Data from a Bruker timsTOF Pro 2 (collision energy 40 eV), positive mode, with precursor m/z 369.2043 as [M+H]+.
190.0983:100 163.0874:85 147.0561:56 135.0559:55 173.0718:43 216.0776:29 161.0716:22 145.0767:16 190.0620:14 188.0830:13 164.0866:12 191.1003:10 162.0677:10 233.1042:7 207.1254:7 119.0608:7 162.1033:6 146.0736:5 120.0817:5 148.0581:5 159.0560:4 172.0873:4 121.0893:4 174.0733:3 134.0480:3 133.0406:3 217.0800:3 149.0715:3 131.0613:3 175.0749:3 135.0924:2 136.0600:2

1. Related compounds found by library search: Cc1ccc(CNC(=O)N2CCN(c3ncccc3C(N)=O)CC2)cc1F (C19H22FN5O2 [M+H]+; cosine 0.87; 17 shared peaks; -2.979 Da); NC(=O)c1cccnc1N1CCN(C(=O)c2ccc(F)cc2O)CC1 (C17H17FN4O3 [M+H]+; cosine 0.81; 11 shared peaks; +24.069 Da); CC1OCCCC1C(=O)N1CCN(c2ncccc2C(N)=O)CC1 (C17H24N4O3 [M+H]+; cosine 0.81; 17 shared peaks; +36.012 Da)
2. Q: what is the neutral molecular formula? C19H24N6O2
3. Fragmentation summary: 190.0983 C10H12N3O+; 173.0718 C10H9N2O+; 163.0874 C9H11N2O+; 147.0561 C8H7N2O+; 135.0559 C7H7N2O+
4. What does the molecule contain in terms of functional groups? amide, urea, pyridine, piperazine
5. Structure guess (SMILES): CCc1cnccc1CNC(=O)N1CCN(c2ncccc2C(N)=O)CC1
